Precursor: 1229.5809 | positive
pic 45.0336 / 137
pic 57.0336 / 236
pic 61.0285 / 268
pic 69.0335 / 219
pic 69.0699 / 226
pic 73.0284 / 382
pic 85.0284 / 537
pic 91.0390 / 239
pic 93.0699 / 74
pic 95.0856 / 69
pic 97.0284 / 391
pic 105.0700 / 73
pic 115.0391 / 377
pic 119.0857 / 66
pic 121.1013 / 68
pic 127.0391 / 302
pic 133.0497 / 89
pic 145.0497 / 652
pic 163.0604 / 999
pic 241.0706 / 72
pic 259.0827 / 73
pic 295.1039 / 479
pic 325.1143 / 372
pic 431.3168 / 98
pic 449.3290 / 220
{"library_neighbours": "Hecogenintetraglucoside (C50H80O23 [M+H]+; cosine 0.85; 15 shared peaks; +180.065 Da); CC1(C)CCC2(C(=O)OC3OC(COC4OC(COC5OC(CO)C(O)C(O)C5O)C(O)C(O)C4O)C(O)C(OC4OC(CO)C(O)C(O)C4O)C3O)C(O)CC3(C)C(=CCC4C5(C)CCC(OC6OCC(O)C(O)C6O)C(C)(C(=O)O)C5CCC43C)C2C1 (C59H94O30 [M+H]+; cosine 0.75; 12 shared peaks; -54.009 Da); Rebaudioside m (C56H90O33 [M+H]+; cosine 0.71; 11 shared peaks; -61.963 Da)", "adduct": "[M+H]+", "formula": "C56H92O29", "class": "Lipids and lipid-like molecules > Steroids and steroid derivatives > Steroidal glycosides", "np_class": "Terpenoids; Steroids; Spirostane steroids", "groups": "alcohol; glycoside; steroid-type tetracycle", "name": "Digitonin", "smiles": "CC1CCC2(OC1)OC1C(O)C3C4CCC5CC(OC6OC(CO)C(OC7OC(CO)C(O)C(OC8OCC(O)C(O)C8O)C7OC7OC(CO)C(O)C(OC8OC(CO)C(O)C(O)C8O)C7O)C(O)C6O)C(O)CC5(C)C4CCC3(C)C1C2C", "main_genus": "Digitalis", "instrument": "Orbitrap ID-X, MSn scans merged into one pseudo-MS2", "collision_energy": "NCE 15/20/40/60 merged"}
